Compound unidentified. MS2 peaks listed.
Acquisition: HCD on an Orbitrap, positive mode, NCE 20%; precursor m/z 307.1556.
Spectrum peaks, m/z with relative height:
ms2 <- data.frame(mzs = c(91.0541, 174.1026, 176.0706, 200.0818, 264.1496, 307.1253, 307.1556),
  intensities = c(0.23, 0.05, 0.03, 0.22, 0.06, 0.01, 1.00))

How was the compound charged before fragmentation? [M+H]+
MolecularFormula: C18H18N4O
Structural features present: amide, benzene ring, pyridine, pyrazole
Give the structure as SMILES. c1ccccc1CNC(=O)c1cnn(-c2ccccn2)c1CC
